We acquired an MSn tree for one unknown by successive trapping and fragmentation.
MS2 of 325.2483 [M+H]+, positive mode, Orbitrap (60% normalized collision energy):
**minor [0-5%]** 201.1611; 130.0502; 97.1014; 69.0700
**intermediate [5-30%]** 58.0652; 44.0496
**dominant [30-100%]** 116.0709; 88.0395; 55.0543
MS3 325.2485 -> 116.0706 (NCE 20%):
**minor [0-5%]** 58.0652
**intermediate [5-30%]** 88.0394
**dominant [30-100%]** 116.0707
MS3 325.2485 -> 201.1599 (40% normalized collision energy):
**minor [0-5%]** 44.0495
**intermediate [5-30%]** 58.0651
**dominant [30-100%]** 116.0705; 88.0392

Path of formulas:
C18H33N2O3+ -(C13H23NO)-> C5H10NO2+
C18H33N2O3+ -(C8H12O)-> C10H21N2O2+
State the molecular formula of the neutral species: C18H32N2O3. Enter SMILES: C1CCN(C(=O)COC2CCC(C)CC2)C(CC(C)C)C(=O)N1.
